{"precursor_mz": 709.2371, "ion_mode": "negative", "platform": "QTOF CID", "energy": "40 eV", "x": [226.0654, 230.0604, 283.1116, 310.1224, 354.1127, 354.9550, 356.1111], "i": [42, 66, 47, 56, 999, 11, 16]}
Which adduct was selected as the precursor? [2M-H]-. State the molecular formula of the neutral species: C15H21N3O5S. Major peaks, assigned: 354.1127 C15H20N3O5S-; 310.1224 C14H20N3O3S-; 230.0604 C8H12N3O3S-. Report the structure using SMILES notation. CC1C2CN(S(=O)(=O)c3cnn(C4CCOCC4)c3)C1(C(=O)O)C2.
